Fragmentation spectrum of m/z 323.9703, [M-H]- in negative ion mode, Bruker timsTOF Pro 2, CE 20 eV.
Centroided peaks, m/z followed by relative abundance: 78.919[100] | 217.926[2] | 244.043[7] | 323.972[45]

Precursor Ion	C13H11BrNO2S-
Fragments	244.043 C13H10NO2S-, 78.919 Br-
Diagnostic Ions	78.919 = bromide
Formula	C13H12BrNO2S
Rdbe	8
Groups	amide, phenol, benzene ring, thiophene, aryl bromide
Smiles	CN(Cc1cccc(O)c1)C(=O)c1csc(Br)c1
